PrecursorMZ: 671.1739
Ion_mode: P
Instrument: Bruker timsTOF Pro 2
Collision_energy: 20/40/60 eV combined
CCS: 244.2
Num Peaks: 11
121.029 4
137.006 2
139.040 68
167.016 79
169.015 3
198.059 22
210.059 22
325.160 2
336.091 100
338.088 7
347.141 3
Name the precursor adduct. [2M+H]+
Which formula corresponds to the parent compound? C16H17NO5S
Precursor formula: C32H35N2O10S2+
Determine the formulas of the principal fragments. 336.091 C16H18NO5S+; 167.016 C8H7O2S+; 139.040 C7H7O3+
Structural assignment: Cc1oc(CN(C)C(=O)c2cc3c(s2)CCOC3)cc1C(=O)O
